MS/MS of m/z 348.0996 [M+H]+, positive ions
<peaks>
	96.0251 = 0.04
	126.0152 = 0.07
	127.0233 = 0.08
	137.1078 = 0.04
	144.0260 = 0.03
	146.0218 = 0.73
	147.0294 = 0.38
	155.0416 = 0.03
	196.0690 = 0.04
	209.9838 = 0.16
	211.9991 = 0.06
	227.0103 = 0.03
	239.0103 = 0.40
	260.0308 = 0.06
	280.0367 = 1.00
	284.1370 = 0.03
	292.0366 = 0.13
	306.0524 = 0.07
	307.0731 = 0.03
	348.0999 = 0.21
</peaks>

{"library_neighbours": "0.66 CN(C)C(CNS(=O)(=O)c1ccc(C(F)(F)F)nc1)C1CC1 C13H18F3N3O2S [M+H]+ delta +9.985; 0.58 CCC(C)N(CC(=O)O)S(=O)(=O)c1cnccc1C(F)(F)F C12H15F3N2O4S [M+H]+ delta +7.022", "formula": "C14H16F3N3O2S", "smiles": "CC(C1CC1)N(CCC#N)S(=O)(=O)c1ccc(C(F)(F)F)nc1", "instrument": "Bruker timsTOF Pro 2", "collision_energy": "stepped 20/40/60 eV", "ccs": "168.1"}
